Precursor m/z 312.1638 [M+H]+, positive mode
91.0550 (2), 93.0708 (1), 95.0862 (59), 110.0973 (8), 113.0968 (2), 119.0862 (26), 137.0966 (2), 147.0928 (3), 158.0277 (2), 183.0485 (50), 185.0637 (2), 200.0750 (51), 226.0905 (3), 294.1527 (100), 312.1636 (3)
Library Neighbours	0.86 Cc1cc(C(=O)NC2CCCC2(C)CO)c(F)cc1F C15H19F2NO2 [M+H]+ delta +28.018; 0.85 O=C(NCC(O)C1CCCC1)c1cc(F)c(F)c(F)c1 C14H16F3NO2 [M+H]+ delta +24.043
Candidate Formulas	C14H19F2N5O (+2.4 ppm), C16H25NO3S (+3.2 ppm), C14H22FN5S (-4.7 ppm); 22 CHNOPSFCl formulas within 10 ppm
Formula	C16H25NO3S
Rdbe	5
Smiles	CC(C)c1cccc(S(=O)(=O)NC2CCCC2(C)CO)c1
Name	N-[2-(hydroxymethyl)-2-methylcyclopentyl]-3-(propan-2-yl)benzene-1-sulfonamide
Instrument	Bruker timsTOF Pro 2
Collision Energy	20 eV
Ccs	174.2
